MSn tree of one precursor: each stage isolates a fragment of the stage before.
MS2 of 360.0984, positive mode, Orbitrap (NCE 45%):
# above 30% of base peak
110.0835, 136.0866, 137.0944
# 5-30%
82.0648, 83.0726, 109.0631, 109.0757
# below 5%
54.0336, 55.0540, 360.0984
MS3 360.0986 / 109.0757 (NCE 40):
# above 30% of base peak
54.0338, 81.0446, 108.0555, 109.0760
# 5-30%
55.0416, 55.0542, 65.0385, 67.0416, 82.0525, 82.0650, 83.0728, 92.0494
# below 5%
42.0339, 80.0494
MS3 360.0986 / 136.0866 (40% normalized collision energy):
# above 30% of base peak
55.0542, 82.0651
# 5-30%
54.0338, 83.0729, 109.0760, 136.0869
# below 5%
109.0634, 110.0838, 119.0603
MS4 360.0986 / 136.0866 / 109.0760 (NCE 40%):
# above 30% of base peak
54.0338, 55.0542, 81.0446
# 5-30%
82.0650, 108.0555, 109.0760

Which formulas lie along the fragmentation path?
C15H17F3N3O2S+, minus C9H8F3NO2S gives C6H9N2+
C15H17F3N3O2S+, minus C8H7F3O2S gives C7H10N3+, minus CHN gives C6H9N2+
Question: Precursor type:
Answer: [M+H]+
Question: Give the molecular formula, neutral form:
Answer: C15H16F3N3O2S
Question: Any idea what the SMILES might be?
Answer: O=S(=O)(Nc1cnn2c1CCCC2)c1ccc(CC(F)(F)F)cc1
